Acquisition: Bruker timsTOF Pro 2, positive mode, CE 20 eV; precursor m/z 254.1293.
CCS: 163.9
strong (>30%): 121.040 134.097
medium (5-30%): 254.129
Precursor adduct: [M+H]+. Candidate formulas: C15H15N3O (+2.0 ppm), C12H16FN3O2 (-2.5 ppm), C10H15F4N3 (+7.2 ppm), C10H21FNO3P (-9.0 ppm), C11H21ClFNO2 (-9.7 ppm); 11 CHNOPSFCl formulas within 10 ppm. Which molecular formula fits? C15H15N3O. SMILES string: O=C(Nc1cccnc1)N1CCc2ccccc2C1. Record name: N-(pyridin-3-yl)-1,2,3,4-tetrahydroisoquinoline-2-carboxamide.
